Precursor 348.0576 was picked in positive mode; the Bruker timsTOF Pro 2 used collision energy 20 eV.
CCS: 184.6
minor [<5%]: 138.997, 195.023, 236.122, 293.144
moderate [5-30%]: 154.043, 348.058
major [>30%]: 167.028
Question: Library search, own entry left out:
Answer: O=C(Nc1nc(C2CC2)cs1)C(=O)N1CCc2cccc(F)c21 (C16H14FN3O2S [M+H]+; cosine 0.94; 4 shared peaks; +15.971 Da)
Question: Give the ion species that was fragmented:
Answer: [M+H]+
Question: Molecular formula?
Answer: C16H14ClN3O2S
Question: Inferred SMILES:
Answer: O=C(Nc1nc(C2CC2)cs1)C(=O)N1CCc2cc(Cl)ccc21
